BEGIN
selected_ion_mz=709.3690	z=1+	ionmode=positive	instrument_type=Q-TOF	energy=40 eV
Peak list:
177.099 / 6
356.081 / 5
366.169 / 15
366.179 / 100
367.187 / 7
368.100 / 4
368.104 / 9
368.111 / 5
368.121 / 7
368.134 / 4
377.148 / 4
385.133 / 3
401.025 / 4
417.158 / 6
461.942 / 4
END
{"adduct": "[2M+Na]+", "neutral_mass": "343.1896", "formula": "C19H25N3O3", "precursor_ion": "C38H50N6NaO6+", "fragments": "366.179 C19H25N3NaO3+"}
